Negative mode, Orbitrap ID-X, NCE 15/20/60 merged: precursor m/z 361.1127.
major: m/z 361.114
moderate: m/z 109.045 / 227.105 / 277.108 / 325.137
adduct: [M+Cl]-
formula: C19H19FN2O2
fragments: 325.137 C19H18FN2O2-
groups: amide; lactam; benzene ring; aryl fluoride
name: rac-2-(3-fluorophenyl)-N-[(2R,3S)-6-oxo-2-phenylpiperidin-3-yl]acetamide
smiles: O=C(Cc1cccc(F)c1)NC1CCC(=O)NC1c1ccccc1
